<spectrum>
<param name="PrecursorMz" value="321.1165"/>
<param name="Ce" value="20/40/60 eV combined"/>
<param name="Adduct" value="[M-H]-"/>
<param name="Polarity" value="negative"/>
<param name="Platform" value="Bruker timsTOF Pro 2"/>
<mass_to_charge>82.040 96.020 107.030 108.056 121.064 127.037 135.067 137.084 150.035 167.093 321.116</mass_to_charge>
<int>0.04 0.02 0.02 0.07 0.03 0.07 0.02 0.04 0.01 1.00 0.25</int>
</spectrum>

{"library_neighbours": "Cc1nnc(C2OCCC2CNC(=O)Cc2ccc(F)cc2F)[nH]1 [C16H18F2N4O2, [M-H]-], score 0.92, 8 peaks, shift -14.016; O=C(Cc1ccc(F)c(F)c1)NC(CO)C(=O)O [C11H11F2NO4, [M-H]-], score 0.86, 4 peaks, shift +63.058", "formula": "C15H16F2N4O2", "groups": "amide; benzene ring; aryl fluoride", "smiles": "O=C(Cc1cc(F)ccc1F)NCC1CCOC1c1ncn[nH]1"}
